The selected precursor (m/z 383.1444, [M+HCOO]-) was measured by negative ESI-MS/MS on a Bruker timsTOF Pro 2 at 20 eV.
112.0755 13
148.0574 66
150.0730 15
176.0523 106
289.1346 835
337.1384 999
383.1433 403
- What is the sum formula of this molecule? C17H23FN2O2S
- Structure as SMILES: CSC1(CNC(=O)NC2CCc3ccc(F)cc32)CCOCC1
- Which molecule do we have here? 3-(6-fluoro-2,3-dihydro-1H-inden-1-yl)-1-{[4-(methylsulfanyl)oxan-4-yl]methyl}urea
